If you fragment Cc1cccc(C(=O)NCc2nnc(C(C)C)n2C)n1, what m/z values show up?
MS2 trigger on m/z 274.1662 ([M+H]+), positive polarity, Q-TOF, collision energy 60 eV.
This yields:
strong (>30%): 92.0500 [C6H6N+]
medium (5-30%): 94.0657 [C6H8N+] 110.0718 [C5H8N3+] 84.0814 111.0796 138.1032 [C7H12N3+] 122.0719 [C6H8N3+] 65.0393 126.1033 [C6H12N3+] 165.0780 [C7H9N4O+] 124.0874 [C6H10N3+] 95.0733 108.0815 181.1091 [C8H13N4O+]
weak (<5%): 139.1016 82.0658
